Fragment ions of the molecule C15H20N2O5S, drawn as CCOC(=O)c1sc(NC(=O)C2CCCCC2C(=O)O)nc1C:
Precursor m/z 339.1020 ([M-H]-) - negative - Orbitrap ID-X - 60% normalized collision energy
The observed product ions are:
strong (>30%): 111.0022 [C4H3N2S-] 138.9971 [C5H3N2OS-]
medium (5-30%): 97.9705 185.0392 [C7H9N2O2S-]
weak (<5%): 65.0142 83.9912
